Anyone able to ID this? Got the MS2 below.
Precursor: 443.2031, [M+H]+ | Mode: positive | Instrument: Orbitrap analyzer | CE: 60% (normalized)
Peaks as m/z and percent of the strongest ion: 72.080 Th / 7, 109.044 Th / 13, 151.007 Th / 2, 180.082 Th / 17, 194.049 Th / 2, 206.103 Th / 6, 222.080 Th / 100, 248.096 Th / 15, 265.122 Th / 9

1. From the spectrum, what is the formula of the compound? C22H27FN6OS
2. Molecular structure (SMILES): C(=O)(Cc1ccc(F)cc1)NCCn1ncc2c(N3CCCC3)nc(SC(C)C)nc21
